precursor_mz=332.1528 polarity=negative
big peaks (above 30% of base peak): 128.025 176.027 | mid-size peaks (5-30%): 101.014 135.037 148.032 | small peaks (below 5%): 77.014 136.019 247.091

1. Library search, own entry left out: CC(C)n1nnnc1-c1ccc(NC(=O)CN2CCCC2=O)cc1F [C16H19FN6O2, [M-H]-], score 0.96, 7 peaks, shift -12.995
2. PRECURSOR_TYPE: [M-H]-
3. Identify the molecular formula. C16H20FN5O2
4. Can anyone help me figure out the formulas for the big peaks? 148.032 C7H3FN3-
5. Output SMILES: CC1CCOC1C(=O)Nc1ccc(-c2nnnn2C(C)C)c(F)c1
6. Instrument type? Bruker timsTOF Pro 2
7. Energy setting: 60 eV
8. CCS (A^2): 183.5
